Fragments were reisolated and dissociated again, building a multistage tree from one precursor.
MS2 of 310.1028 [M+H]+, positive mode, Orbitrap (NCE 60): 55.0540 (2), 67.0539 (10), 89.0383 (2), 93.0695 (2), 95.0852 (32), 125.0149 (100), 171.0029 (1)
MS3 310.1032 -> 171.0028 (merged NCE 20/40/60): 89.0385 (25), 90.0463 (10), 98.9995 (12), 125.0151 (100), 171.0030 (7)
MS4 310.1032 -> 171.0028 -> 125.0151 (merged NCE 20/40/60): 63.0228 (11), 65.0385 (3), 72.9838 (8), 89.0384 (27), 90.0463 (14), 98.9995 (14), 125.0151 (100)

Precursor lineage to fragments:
C16H21ClNOS+ -(C8H13NO)-> C8H8ClS+ -(CH2S)-> C7H6Cl+
formula: C16H20ClNOS
smiles: O=C(CSCc1ccccc1Cl)NC1CC2CCC1C2
